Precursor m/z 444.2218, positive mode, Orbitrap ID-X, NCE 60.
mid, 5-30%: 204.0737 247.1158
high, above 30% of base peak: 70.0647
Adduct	[M+H]+
Neutral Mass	443.2144
Candidate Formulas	C20H28F3N5O3 (+0.2 ppm), C20H36F3NO2S2 (+1.3 ppm), C16H30N9O4P (-3.0 ppm), C25H33NO4S (+3.4 ppm); 56 CHNOPSFCl formulas within 5 ppm
Formula	C20H28F3N5O3
Fragments	247.1158 C10H14F3N4+; 204.0737 C8H9F3N3+; 70.0647 C4H8N+
Diagnostic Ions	70.0647 = pyrrolinium (proline/pyrrolidine immonium)
Smiles	FC(F)(F)c1cc(N2CCN(C(=O)C3CCCN3C(=O)OC(C)(C)C)CC2)nc(C)n1
